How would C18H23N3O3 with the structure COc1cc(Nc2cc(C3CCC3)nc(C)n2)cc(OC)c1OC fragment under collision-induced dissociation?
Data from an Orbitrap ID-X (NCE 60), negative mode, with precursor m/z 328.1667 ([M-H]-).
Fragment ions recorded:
Dominant | 144.045	270.087 [C14H12N3O3-]	298.119 [C16H16N3O3-]
